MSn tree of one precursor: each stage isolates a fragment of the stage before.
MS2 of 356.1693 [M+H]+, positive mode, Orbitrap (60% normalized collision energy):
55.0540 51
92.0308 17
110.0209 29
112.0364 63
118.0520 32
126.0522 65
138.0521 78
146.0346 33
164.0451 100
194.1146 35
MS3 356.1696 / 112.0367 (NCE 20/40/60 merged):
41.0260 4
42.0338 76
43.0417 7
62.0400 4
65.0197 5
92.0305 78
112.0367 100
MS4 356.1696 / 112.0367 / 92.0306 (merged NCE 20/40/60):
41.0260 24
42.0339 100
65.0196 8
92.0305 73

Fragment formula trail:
C16H21F3N5O+, minus C13H16N4O gives C3H5F3N+, minus FH gives C3H4F2N+
FORMULA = C16H20F3N5O
SMILES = CC(NC(=O)c1cc2ncccn2n1)C1CCN(CC(F)(F)F)CC1
NAME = N-{1-[1-(2,2,2-trifluoroethyl)piperidin-4-yl]ethyl}pyrazolo[1,5-a]pyrimidine-2-carboxamide
